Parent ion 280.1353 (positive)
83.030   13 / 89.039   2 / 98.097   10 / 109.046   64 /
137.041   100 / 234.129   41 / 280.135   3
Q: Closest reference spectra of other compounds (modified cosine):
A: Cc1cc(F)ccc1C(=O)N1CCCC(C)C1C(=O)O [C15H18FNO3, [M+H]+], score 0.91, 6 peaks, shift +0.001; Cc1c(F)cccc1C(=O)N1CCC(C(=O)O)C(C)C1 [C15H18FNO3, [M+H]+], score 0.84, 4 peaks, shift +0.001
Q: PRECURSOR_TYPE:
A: [M+H]+
Q: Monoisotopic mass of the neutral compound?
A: 279.1271
Q: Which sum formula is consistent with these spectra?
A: C15H18FNO3
Q: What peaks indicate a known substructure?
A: 109.046 = fluorobenzyl
Q: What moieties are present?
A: carboxylic acid, amide, benzene ring, piperidine, aryl fluoride
Q: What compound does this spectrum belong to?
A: 1-(3-fluoro-5-methylbenzoyl)-3-methylpiperidine-2-carboxylic acid
Q: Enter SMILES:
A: Cc1cc(F)cc(C(=O)N2CCCC(C)C2C(=O)O)c1
Q: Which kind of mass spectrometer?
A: Bruker timsTOF Pro 2
Q: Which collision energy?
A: stepped 20/40/60 eV
Q: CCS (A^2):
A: 162.6
